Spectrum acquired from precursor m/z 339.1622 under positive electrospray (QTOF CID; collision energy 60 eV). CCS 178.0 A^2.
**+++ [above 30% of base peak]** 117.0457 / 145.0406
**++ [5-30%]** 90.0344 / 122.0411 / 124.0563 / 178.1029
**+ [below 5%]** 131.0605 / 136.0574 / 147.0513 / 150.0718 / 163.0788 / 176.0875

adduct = [M+H]+
formula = C19H19FN4O
smiles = O=C(NCC1CCN(c2ccccc2F)C1)c1c[nH]c2cccnc12
